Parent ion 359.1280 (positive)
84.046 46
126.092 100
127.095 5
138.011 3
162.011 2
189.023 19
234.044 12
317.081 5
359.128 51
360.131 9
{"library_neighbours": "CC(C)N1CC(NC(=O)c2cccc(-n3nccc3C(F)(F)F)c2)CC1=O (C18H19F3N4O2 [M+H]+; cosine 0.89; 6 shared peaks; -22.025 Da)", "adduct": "[M+H]+", "formula": "C18H19ClN4O2", "smiles": "CC(C)N1CC(NC(=O)c2ccnc(-c3ccc(Cl)cc3)n2)CC1=O", "instrument": "Bruker timsTOF Pro 2", "collision_energy": "stepped 20/40/60 eV", "ccs": "194.2"}
